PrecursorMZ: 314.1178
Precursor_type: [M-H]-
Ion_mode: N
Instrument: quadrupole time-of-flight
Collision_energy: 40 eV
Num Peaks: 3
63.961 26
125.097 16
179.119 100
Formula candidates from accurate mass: C13H21N3O4S (-0.6 ppm), C16H23ClFNS (+8.6 ppm), C8H19ClFN7O3 (+9.1 ppm), C13H21F4NOS (-9.3 ppm); 46 CHNOPSFCl formulas within 10 ppm
Formula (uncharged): C13H21N3O4S
Major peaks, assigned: 125.097 C8H13O-; 63.961 O2S-
Best-matching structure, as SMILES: C12(CCC1)CC(CNS(=O)(=O)c1c(N)noc1C)CCO2
